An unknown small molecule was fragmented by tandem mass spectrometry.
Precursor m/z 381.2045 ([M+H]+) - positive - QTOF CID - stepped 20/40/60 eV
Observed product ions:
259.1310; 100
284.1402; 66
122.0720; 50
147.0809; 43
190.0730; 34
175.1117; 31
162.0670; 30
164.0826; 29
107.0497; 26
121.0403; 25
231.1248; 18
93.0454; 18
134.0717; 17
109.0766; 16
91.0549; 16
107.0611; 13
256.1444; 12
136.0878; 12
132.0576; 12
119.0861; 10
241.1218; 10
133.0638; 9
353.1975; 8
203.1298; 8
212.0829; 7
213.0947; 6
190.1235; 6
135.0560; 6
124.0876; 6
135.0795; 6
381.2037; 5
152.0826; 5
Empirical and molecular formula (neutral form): C20H24N6O2. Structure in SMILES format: CCOc1ccc(C2CCCN2C(=O)c2nnn(-c3ccn(C)n3)c2C)cc1.
